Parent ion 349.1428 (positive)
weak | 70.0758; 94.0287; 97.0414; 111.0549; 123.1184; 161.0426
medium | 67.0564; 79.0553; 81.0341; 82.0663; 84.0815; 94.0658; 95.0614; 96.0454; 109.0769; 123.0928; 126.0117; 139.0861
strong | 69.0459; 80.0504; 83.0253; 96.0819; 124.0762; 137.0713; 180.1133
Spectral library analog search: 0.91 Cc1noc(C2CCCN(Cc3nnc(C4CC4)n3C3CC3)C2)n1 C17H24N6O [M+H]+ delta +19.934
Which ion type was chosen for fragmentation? [M+H]+
Formula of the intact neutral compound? C17H21ClN4O2
Which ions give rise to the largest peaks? 180.1133 C9H14N3O+, 137.0713 C7H9N2O+, 124.0762 C7H10NO+, 123.0928 C7H11N2+, 96.0819 C6H10N+, 83.0253 C3H3N2O+, 80.0504 C5H6N+, 69.0459 C3H5N2+
Tentative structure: Cc1noc(C2CCCN(CCC(=O)Nc3ccc(Cl)cc3)C2)n1
Instrument: Bruker timsTOF Pro 2
Collision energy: 60 eV
CCS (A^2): 184.1
